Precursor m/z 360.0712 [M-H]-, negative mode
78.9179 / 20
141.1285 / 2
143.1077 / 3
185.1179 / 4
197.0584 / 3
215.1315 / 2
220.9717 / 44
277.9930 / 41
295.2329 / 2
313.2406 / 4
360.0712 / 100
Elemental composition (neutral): C17H20BrN3O
Product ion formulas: 277.9930 C11H9BrN3O-, 220.9717 C9H6BrN2-, 197.0584 C11H7N3O-, 78.9179 Br-
Double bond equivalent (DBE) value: 9
Contained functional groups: amide; benzene ring; pyrazole; aryl bromide
Identify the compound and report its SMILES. CN(C(=O)c1cc(-c2ccc(Br)cc2)[nH]n1)C1CCCCC1
Which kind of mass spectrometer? Bruker timsTOF Pro 2
Energy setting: 40 eV
CCS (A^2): 186.8
